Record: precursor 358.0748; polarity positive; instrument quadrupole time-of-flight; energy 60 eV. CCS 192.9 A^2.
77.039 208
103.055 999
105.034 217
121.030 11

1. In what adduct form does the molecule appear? [M+H]+
2. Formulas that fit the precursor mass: C13H14Cl2FN7 (+1.0 ppm), C10H14ClF6N3O2 (-1.0 ppm), C18H15NO5S (+1.2 ppm), C12H18Cl2F5NO (-2.9 ppm); 118 CHNOPSFCl formulas within 10 ppm
3. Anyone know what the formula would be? C18H15NO5S
4. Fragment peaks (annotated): 105.034 C7H5O+; 77.039 C6H5+
5. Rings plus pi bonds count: 12
6. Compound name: (5-phenyl-1,3-oxazol-2-yl)methyl 4-methanesulfonylbenzoate
7. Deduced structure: CS(=O)(=O)c1ccc(C(=O)OCc2ncc(-c3ccccc3)o2)cc1
